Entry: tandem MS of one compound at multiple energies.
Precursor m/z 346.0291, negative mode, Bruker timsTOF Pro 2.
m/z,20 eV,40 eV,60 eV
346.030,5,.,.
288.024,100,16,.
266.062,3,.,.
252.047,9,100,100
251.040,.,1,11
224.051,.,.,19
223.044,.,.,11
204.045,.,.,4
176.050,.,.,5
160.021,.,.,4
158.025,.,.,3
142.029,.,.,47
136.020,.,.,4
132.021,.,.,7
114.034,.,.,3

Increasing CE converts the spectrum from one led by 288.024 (C15H8ClFNO2-) to one led by 252.047 (C15H7FNO2-).
ADDUCT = [M-H]-
FORMULA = C17H11ClFNO4
SMILES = O=C(O)COc1cccc(C=C(Cl)c2nc3cc(F)ccc3o2)c1
